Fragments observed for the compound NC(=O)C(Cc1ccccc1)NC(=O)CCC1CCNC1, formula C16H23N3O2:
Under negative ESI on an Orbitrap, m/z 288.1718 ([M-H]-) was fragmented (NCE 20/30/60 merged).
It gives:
large, 30-100%: [146.0604 [C9H8NO-],141.1027 [C7H13N2O-],41.9981 [CNO-]]
medium, 5-30%: [288.1712 [C16H22N3O2-]]
small, 0-5%: [246.1605 [C14H20N3O-]]
